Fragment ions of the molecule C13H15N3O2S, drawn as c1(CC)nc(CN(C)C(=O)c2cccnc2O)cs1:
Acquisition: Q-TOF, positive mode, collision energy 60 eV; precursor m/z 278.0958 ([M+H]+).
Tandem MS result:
70.9955[100],94.0293[21],122.0242[15],126.0374[22]
Collision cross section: 158.8
